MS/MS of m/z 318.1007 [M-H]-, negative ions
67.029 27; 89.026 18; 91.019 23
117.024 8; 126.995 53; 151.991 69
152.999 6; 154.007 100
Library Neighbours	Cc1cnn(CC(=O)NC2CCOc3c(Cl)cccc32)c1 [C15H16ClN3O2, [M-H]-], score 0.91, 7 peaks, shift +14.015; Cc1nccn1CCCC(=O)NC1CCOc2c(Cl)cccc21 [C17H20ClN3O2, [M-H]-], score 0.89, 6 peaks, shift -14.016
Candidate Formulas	C12H16F3N5S (+0.4 ppm), C16H18ClN3O2 (-2.4 ppm), C13H19ClFN3O3 (-6.0 ppm); 51 CHNOPSFCl formulas within 10 ppm
Formula	C16H18ClN3O2
Fragments	154.007 C7H5ClNO-; 151.991 C7H3ClNO-; 126.995 C6H4ClO-; 91.019 C6H3O-; 67.029 C3H3N2-
Smiles	c12cccc(Cl)c1OCCC2NC(=O)CCCn1cccn1
Instrument	Bruker timsTOF Pro 2
Collision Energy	60 eV
Ccs	175.2
